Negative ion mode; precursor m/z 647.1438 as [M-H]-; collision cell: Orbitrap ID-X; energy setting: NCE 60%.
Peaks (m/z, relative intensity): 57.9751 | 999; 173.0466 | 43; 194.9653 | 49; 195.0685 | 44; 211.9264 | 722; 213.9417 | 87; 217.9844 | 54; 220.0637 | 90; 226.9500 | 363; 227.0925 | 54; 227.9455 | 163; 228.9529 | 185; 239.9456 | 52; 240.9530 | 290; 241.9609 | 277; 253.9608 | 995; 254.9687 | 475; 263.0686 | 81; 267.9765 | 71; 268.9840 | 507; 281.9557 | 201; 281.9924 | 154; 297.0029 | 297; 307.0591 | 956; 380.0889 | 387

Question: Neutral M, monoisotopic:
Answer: 648.1511
Question: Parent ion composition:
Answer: C29H33Cl2N6O3S2-
Question: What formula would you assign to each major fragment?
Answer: 281.9924 C11H9ClN3S2-; 239.9456 C8H3ClN3S2-; 227.9455 C7H3ClN3S2-
Question: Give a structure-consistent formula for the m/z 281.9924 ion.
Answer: C11H9ClN3S2-
Question: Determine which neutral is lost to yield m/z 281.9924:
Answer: C18H24ClN3O3
Question: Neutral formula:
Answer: C29H34Cl2N6O3S2
Question: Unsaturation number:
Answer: 15
Question: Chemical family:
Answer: Organoheterocyclic compounds > Diazinanes > Piperazines
Question: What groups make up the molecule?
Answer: carboxylic acid, amide, tertiary amine, aniline nitrogen, pyridine, piperidine, piperazine
Question: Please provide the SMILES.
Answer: O=C(Nc1nc(-c2cc(Cl)cs2)c(N2CCN(C3CCCCC3)CC2)s1)c1cnc(N2CCC(C(=O)O)CC2)c(Cl)c1
Question: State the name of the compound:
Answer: Avatrombopag
